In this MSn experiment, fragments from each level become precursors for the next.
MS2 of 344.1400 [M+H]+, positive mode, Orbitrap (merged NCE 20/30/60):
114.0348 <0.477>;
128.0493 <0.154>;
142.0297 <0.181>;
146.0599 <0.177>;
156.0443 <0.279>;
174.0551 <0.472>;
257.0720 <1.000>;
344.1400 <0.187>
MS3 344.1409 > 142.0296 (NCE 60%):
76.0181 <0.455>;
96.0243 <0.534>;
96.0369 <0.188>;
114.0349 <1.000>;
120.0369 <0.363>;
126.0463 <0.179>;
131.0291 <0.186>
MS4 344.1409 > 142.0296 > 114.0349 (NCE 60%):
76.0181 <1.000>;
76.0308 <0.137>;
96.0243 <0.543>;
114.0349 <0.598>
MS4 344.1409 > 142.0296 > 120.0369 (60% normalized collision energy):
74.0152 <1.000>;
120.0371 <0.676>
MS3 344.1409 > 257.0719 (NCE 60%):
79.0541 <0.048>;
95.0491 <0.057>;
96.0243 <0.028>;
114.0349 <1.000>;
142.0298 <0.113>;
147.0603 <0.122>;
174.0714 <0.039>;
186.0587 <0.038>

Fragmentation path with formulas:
C18H19FN3O3+ -(C4H9NO)-> C14H10FN2O2+
What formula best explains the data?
C18H18FN3O3
Q: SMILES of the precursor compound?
Cc1ccc(NC(=O)c2ccc(F)cn2)cc1C(=O)N1CCOCC1
